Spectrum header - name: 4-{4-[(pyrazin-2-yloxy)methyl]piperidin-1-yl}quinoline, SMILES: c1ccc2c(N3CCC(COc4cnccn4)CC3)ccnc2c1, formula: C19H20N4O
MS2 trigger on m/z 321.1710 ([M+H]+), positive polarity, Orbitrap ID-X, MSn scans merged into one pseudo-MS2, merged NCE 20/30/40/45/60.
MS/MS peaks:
105.0446[0.07] (C6H5N2+),
128.0494[0.04] (C9H6N+),
129.0572[0.04] (C9H7N+),
131.0602[0.12] (C8H7N2+),
155.0602[0.07] (C10H7N2+),
156.0680[0.08] (C10H8N2+),
157.0759[0.18] (C10H9N2+),
168.0682[0.07] (C11H8N2+),
169.0760[0.11] (C11H9N2+),
171.0916[0.06] (C11H11N2+),
183.0917[0.05] (C12H11N2+),
195.0916[0.10] (C13H11N2+),
196.0994[0.05] (C13H12N2+),
197.1073[0.05] (C13H13N2+),
225.1385[0.72] (C15H17N2+),
321.1705[1.00] (C19H21N4O+)
